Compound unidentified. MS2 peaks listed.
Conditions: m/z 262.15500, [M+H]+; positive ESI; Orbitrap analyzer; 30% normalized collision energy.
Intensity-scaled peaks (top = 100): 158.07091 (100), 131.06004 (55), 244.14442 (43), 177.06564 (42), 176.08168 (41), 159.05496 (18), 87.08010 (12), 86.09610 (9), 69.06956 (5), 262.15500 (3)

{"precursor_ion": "C14H20N3O2+", "fragments": "244.14442 C14H18N3O+, 176.08168 C9H10N3O+, 159.05496 C9H7N2O+, 158.07091 C9H8N3+, 131.06004 C8H7N2+, 87.08010 C5H11O+, 86.09610 C5H12N+, 69.06956 C5H9+", "formula": "C14H19N3O2", "rdbe": "7", "groups": "amide, alcohol, pyridine, imidazole", "smiles": "CC(O)C(C)(C)NC(=O)Cc1cn2ccccc2n1"}
